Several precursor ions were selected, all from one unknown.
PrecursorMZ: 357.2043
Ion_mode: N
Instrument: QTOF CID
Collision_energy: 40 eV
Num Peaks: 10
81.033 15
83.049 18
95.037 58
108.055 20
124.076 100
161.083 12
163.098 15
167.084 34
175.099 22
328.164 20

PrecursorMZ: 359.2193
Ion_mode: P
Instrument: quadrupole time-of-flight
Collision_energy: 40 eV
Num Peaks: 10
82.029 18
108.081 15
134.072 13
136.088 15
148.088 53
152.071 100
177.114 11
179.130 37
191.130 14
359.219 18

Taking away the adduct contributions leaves 358.2116 from 357.2043 as [M-H]-; 358.2120 from 359.2193 as [M+H]+.
{"formula": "C18H26N6O2", "fragments": "from the [M+H]+ precursor, 179.130 C9H15N4+; 152.071 C8H10NO2+; 148.088 C8H10N3+; 136.088 C7H10N3+; 82.029 C4H4NO+", "smiles": "CCCc1onc(C)c1C(=O)N1CC2(CN(C)CC2c2nnc(C)[nH]2)C1"}
